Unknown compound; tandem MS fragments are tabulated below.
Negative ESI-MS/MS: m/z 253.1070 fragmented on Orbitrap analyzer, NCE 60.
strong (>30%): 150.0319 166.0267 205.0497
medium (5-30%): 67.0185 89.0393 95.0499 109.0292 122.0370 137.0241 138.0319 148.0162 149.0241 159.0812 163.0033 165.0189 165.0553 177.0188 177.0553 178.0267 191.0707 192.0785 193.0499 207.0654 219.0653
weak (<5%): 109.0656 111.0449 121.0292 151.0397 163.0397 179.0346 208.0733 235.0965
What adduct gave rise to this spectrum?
[M-H]-
Anyone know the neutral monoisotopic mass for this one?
254.1154
m/z 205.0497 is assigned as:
C11H9O4-
Going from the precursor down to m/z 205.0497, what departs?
C2H8O
Formula:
C13H18O5
What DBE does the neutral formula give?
5
NPClassifier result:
Polyketides / Phloroglucinols / Acyl phloroglucinols
Which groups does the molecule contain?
ketone, phenol, alcohol, methoxy, benzene ring
Structural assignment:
CCCC(=O)c1c(OC)cc(O)c(CCO)c1O
Record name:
Phomalone
